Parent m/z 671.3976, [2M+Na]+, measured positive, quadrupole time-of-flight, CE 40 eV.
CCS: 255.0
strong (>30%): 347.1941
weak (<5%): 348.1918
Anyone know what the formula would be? C17H28N2O4. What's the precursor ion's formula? C34H56N4NaO8+. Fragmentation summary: 347.1941 C17H28N2NaO4+.
